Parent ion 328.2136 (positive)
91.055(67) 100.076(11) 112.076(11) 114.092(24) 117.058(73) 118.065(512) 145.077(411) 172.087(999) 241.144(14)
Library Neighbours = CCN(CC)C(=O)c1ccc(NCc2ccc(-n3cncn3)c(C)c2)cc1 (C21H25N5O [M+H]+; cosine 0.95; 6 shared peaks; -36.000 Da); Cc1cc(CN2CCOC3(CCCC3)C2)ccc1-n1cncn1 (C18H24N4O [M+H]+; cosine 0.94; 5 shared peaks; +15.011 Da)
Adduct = [M+H]+
Formula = C18H25N5O
Groups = tertiary amine; benzene ring; morpholine; pyrrolidine
Smiles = Cc1cc(CN2CCC(N3CCOCC3)C2)ccc1-n1cncn1
Name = 4-(1-{[3-methyl-4-(1H-1,2,4-triazol-1-yl)phenyl]methyl}pyrrolidin-3-yl)morpholine
Instrument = Bruker timsTOF Pro 2
Collision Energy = 40 eV
Ccs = 182.2
